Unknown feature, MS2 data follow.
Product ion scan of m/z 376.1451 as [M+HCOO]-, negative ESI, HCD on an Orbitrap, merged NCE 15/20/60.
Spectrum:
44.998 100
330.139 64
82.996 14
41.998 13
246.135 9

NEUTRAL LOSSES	CH2O2 (formic acid from the adduct) to 330.139
FORMULA	C16H21N5OS
GROUPS	amide, pyrrolidine, thiophene, pyrimidine
SMILES	Cc1nc(NCCNC(=O)c2cccs2)cc(N2CCCC2)n1
